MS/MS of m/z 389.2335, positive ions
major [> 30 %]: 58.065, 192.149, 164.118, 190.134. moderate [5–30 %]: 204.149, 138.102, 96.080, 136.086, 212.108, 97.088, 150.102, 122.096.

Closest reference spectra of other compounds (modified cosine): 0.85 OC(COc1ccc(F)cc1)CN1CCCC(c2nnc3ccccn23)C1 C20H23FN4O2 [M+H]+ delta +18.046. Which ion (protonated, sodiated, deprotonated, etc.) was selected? [M+H]+. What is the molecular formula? C21H29FN4O2. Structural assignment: OC(COc1ccccc1F)CN1CCCC(c2nnc3n2CCCCC3)C1. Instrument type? Orbitrap ID-X. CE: NCE 60%.
